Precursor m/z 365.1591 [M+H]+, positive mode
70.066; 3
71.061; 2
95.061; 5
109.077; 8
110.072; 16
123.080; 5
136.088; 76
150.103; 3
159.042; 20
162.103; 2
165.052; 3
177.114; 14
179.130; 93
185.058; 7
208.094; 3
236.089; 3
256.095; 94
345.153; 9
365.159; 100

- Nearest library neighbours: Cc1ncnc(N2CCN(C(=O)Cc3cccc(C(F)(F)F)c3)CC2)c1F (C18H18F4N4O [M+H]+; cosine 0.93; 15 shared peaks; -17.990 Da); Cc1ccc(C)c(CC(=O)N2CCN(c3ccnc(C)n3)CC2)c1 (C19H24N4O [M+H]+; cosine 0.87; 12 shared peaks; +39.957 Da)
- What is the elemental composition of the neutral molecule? C18H19F3N4O
- SMILES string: C1CN(c2ccnc(C)n2)CCN1C(=O)Cc1cccc(C(F)(F)F)c1
- Instrument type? Bruker timsTOF Pro 2
- CE: 40 eV
- CCS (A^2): 175.9
